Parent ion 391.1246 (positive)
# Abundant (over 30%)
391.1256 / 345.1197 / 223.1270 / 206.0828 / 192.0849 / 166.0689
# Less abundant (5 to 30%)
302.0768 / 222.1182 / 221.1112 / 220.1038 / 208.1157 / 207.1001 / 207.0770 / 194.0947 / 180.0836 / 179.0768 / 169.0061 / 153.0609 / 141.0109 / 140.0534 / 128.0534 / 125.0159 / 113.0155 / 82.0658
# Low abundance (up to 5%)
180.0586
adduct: [M+H]+
neutral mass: 390.1169
formula: C20H23ClN2O2S
neutral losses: CH2O2 (formic acid (or H2O + CO)) to 345.1197
smiles: O=C(O)C(c1cccc(Cl)c1)N1CCC(c2nc3c(s2)CCCC3)CC1
instrument: Bruker timsTOF Pro 2
collision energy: 40 eV
ccs: 187.2
